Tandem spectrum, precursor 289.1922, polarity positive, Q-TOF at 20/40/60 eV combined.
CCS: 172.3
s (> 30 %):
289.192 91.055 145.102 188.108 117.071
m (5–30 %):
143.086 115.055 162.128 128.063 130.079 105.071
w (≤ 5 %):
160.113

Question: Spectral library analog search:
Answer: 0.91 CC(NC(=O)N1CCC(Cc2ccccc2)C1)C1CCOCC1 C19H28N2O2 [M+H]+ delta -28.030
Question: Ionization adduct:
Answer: [M+H]+
Question: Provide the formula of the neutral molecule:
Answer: C17H24N2O2
Question: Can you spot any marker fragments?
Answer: 91.055 = benzyl/tropylium
Question: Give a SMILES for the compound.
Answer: O=C(NCC1CCCO1)N1CCC(Cc2ccccc2)C1
